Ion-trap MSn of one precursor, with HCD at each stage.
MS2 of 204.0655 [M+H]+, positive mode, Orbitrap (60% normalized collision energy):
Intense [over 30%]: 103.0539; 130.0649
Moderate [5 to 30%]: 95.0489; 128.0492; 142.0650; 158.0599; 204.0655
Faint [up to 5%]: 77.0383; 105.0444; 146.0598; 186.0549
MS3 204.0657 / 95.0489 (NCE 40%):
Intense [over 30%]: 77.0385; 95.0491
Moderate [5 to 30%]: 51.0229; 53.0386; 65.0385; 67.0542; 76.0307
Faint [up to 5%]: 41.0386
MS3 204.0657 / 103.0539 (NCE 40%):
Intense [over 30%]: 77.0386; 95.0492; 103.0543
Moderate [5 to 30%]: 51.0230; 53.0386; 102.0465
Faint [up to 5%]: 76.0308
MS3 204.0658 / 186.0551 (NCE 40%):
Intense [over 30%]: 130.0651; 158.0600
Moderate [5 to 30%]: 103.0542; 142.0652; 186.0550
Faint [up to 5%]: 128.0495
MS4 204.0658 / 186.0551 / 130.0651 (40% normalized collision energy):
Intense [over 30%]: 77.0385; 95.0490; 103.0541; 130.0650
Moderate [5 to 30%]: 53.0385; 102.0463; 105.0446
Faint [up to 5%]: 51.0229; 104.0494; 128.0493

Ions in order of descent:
C11H10NO3+, minus H2O gives C11H8NO2+, minus C2O2 gives C9H8N+
Give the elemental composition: C11H9NO3. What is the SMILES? Cc1cccc2c(=O)c(C(=O)O)c[nH]c12. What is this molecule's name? 4-hydroxy-8-methylquinoline-3-carboxylic acid.
